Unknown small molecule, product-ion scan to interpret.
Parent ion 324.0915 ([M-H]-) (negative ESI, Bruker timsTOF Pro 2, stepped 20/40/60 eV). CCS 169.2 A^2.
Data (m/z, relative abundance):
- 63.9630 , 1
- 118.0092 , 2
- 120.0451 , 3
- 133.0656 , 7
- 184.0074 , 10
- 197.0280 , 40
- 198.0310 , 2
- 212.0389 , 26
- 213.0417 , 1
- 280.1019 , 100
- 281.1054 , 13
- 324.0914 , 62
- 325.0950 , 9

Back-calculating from [M-H]-, 324.0915 + 1.0073 yields a neutral mass of 325.0988 Da.
58 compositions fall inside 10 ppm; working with C15H19NO5S (+1.2 ppm; RDBE 7).
With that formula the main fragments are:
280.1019 C14H18NO3S-, loss of carbon dioxide (CO2)
212.0389 C9H10NO3S-, loss of C6H8O2
197.0280 C9H9O3S-, loss of C6H9NO2
184.0074 C7H6NO3S-, loss of C8H12O2
133.0656 C9H9O-, loss of C6H9NO4S
Assign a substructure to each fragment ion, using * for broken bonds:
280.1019 *C1(C)CCN(S(=O)(=O)c2ccc3c(c2)CCCO3)C1
212.0389 *N(*)S(=O)(=O)c1ccc2c(c1)CCCO2
197.0280 *S(=O)(=O)c1ccc2c(c1)CCCO2
133.0656 *c1ccc2c(c1)CCCO2
The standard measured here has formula C15H19NO5S and structure O=S(=O)(c1ccc2c(c1)CCCO2)N1CCC(C)(C(=O)O)C1.
